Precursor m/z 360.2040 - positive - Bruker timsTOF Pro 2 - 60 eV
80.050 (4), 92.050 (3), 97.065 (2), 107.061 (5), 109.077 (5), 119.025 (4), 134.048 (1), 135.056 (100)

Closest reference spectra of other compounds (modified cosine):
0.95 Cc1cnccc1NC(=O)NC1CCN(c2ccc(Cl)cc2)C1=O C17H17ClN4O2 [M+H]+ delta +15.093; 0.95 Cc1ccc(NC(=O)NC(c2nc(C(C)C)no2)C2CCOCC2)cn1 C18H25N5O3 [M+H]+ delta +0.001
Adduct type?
[M+H]+
Possible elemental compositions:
C15H26FN5O4 (-0.4 ppm), C17H33Cl2F2N (+2.5 ppm), C18H25N5O3 (+2.7 ppm), C13H25F4N5O2 (+6.4 ppm), C11H30N5O6P (+9.3 ppm); 40 CHNOPSFCl formulas within 10 ppm
Candidate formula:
C18H25N5O3
Output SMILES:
Cc1cncc(NC(=O)NC(c2nc(C(C)C)no2)C2CCOCC2)c1
